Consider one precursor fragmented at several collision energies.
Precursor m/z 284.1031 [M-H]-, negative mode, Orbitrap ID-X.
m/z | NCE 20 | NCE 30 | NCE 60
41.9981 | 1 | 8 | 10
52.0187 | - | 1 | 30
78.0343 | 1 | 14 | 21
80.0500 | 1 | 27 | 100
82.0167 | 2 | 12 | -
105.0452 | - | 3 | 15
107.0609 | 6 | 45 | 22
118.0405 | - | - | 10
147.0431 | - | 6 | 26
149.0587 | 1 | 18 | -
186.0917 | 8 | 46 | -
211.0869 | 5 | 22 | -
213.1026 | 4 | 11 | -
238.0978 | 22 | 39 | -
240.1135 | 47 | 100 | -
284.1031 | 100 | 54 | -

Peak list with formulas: 240.1135 C14H14N3O-, 238.0978 C14H12N3O-, 211.0869 C13H11N2O-, 149.0587 C7H7N3O-, 147.0431 C7H5N3O-, 52.0187 C3H2N-, 41.9981 CNO-. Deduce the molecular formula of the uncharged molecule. C15H15N3O3. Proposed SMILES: c1(C(=O)N(CCC(=O)O)Cc2ccccc2)ccnnc1. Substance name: 3-[N-benzyl-1-(pyridazin-4-yl)formamido]propanoic acid.
